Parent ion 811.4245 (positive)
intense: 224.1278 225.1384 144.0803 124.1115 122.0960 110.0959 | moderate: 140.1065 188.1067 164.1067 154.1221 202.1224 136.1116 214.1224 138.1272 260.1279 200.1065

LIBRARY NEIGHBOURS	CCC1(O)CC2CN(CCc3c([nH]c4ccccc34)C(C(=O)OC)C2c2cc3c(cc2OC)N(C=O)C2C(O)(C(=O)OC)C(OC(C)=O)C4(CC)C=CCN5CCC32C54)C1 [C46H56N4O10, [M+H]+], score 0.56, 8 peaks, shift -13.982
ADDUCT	[M+H]+
FORMULA	C46H58N4O9
NAME	vinblastine
SMILES	CCC1(O)CC2CN(CCc3c([nH]c4ccccc34)C(C(=O)OC)(c3cc4c(cc3OC)N(C)C3C(O)(C(=O)OC)C(OC(C)=O)C5(CC)C=CCN6CCC43C65)C2)C1
REPORTED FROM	Catharanthus roseus, Catharanthus trichophyllus, Catharanthus ovalis
INSTRUMENT	Orbitrap ID-X
COLLISION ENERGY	NCE 45%
